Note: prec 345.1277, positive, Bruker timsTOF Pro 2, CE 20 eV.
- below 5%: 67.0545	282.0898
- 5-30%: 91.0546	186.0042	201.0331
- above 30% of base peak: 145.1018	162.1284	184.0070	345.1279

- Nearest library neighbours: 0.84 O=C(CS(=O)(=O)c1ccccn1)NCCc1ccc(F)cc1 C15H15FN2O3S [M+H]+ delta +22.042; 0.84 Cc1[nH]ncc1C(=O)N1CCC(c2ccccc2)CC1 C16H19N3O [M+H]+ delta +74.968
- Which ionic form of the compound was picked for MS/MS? [M+H]+
- Which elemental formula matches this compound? C18H20N2O3S
- Main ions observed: 184.0070 C7H6NO3S+, 162.1284 C11H16N+, 145.1018 C11H13+
- How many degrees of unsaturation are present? 10
- SMILES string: O=C(CS(=O)(=O)c1ccccn1)NCC1(c2ccccc2)CCC1
